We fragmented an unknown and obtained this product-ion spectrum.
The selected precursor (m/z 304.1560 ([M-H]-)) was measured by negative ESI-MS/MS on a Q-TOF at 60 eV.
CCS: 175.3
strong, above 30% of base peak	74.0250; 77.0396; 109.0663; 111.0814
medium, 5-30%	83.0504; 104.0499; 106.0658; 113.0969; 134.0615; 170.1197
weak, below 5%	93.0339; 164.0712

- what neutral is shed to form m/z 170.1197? C8H6O2
- What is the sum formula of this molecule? C17H23NO4
- Proposed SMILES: CC1CCCCC1OCC(=O)NCc1cccc(C(=O)O)c1
